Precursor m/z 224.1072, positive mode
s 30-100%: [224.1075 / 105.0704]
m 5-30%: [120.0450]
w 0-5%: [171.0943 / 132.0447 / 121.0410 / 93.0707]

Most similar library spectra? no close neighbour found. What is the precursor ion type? [M+H-NH3]+. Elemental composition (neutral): C15H16N2O. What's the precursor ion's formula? C15H14NO+. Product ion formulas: 120.0450 C7H6NO+; 105.0704 C8H9+; 93.0707 C7H9+. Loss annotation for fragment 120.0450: C8H8. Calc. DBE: 9. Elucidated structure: Cc1ccccc1CNc1ccc(C(N)=O)cc1. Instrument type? Bruker timsTOF Pro 2. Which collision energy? 20 eV. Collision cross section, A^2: 151.5.
